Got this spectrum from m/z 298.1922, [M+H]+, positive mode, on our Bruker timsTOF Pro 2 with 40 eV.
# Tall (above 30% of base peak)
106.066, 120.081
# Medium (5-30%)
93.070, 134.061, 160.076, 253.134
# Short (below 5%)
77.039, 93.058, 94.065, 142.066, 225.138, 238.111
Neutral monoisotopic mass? 297.1841
What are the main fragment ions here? 253.134 C16H17N2O+, 160.076 C10H10NO+, 134.061 C8H8NO+, 120.081 C8H10N+, 106.066 C7H8N+
Which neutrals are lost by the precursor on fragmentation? C2H7N (dimethylamine or ethylamine) to 253.134
What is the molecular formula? C18H23N3O
Functional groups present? amide; tertiary amine; benzene ring; pyridine
What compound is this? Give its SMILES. Cc1ccc(CN(C)C)cc1NC(=O)CCc1ccncc1
